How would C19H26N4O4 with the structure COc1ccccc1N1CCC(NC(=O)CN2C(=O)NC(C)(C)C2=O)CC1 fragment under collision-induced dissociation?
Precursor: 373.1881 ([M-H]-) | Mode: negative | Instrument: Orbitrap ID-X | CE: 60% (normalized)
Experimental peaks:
41.9981:100 83.0246:3 84.0450:4 98.0608:2 99.0195:3 111.0195:20 112.0398:2 123.0561:2 124.0399:4 127.0508:13 141.0665:9 262.1554:2 288.1348:2
